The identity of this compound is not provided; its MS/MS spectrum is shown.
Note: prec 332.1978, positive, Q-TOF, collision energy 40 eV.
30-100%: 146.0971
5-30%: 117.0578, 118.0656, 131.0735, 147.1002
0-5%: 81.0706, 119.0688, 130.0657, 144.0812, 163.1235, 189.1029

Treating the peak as [M+H]+ leaves a neutral of 332.1978 - 1.0073 = 331.1905 Da.
formula_candidates=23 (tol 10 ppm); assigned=C18H25N3O3; error=+2.8 ppm; rdbe=8
Taking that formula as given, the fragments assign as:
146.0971 C10H12N+, loss of C8H14N2O3
144.0812 C10H10N+, loss of C8H16N2O3
131.0735 C9H9N+, loss of C9H17N2O3
118.0656 C8H8N+, loss of C10H18N2O3
117.0578 C8H7N+, loss of C10H19N2O3
Taken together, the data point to OC(=O)C1CCC(NC(=O)NC(c2ccccn2)C2CCC2)CC1 (C18H25N3O3).
